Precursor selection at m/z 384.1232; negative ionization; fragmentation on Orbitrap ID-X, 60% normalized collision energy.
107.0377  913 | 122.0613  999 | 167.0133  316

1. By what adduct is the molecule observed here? [M-H]-
2. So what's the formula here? C19H20ClN5O2
3. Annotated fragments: 167.0133 C6H4ClN4-, 122.0613 C7H8NO-
4. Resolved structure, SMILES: COc1cccc(NC(=O)C2CCN(c3nnc4c(Cl)cccn34)CC2)c1
5. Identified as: 1-{8-CHLORO-[1,2,4]TRIAZOLO[4,3-A]PYRIDIN-3-YL}-N-(3-METHOXYPHENYL)PIPERIDINE-4-CARBOXAMIDE
